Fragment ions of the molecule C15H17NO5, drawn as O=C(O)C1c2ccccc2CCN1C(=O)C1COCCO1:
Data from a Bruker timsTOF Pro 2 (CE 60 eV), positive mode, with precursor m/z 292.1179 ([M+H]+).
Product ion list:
mz 77.0391 abund 3 <C6H5+>; mz 79.0551 abund 2 <C6H7+>; mz 87.0446 abund 15 <C4H7O2+>; mz 89.0389 abund 2 <C7H5+>; mz 90.0460 abund 4 <C7H6+>; mz 103.0550 abund 5 <C8H7+>; mz 105.0702 abund 35 <C8H9+>; mz 115.0546 abund 13 <C9H7+>; mz 117.0577 abund 37 <C8H7N+>; mz 130.0656 abund 3 <C9H8N+>; mz 131.0725 abund 2 <C9H9N+>; mz 132.0812 abund 100 <C9H10N+>
Collision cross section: 162.3
